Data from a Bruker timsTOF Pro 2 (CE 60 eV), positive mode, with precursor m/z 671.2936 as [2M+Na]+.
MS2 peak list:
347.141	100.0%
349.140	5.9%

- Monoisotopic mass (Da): 324.1508
- Proposed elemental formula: C16H24N2O3S
